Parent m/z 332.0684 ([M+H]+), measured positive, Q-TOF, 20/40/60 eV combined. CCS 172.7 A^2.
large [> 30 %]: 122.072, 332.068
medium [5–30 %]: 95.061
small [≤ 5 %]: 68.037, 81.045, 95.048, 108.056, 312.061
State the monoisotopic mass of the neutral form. 331.0602
What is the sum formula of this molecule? C13H12F3N3O2S
Formula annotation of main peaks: 122.072 C6H8N3+, 95.061 C5H7N2+
Annotation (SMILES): n1cc(NS(=O)(=O)c2cccc(C(F)(F)F)c2)cnc1CC
